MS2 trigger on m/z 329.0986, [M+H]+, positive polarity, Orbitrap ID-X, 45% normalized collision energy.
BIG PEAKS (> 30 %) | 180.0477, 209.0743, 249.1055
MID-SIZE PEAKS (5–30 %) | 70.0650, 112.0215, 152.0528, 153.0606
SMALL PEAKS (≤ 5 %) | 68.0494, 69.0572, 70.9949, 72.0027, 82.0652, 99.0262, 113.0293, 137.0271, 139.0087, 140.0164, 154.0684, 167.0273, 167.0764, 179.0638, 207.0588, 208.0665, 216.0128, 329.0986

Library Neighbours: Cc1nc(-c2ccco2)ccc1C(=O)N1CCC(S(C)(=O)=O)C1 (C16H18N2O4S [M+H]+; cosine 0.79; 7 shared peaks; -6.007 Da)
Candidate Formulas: C14H20N2O3S2 (-0.6 ppm), C17H16F4S (+1.3 ppm), C14H12N6O4 (-2.1 ppm), C8H17ClF4N4O3 (-3.7 ppm), C14H23ClF2S2 (+4.7 ppm); 37 CHNOPSFCl formulas within 5 ppm
Formula: C14H20N2O3S2
Name: 2-(cyclopropylmethyl)-5-(3-methanesulfonylpyrrolidine-1-carbonyl)-4-methyl-1,3-thiazole
Smiles: Cc1nc(CC2CC2)sc1C(=O)N1CCC(S(C)(=O)=O)C1
